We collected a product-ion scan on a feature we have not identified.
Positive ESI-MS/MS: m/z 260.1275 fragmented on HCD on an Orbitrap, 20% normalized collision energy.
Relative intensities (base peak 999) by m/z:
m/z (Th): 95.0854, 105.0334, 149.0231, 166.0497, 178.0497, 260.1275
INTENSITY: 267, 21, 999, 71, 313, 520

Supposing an [M+H]+ ion, M works out to 260.1275 - 1.0073 = 259.1202 Da.
At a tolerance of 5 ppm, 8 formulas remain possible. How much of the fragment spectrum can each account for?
C13H19F2NS -1.6 ppm, 99%
C9H18N5O2P +1.6 ppm, 17%
C15H17NO3 -2.4 ppm, 100%
C6H19FN5O3P -2.8 ppm, 24%
C8H14FN7O2 +3.6 ppm, 17%
m/z 105.0334 cannot arise from C13H19F2NS, but from C15H17NO3 it is readily C7H5O+.
Top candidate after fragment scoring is C15H17NO3 at -2.4 ppm with RDBE 8.
Major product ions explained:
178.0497 C9H8NO3+, loss of C6H10
166.0497 C8H8NO3+, loss of C7H10
149.0231 C8H5O3+, loss of C7H13N
95.0854 C7H11+, loss of C8H7NO3
Fragment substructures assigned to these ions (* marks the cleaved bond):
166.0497 *N(*)C(=O)c1ccc(C(=O)O)cc1
149.0231 *C(=O)c1ccc(C(=O)O)cc1
95.0854 *CC1C(C*)C1(C)C
The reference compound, C1C2C(CN1C(=O)c1ccc(C(=O)O)cc1)C2(C)C, has the formula C15H17NO3.
